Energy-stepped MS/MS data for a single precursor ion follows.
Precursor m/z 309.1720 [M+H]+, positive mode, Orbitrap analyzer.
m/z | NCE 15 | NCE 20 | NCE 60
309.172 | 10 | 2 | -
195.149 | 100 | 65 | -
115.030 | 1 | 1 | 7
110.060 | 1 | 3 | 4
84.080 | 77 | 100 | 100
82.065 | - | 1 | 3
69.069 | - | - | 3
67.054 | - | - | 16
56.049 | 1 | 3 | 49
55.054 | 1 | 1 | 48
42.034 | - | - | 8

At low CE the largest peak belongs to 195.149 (C11H19N2O+); by high CE, 84.080 (C5H10N+) is largest.
fragments	195.149 C11H19N2O+; 84.080 C5H10N+; 67.054 C5H7+; 56.049 C3H6N+; 55.054 C4H7+
formula	C15H21FN4O2
smiles	O=C(NC1CCCC1)N1CCC(Oc2ncc(F)cn2)CC1
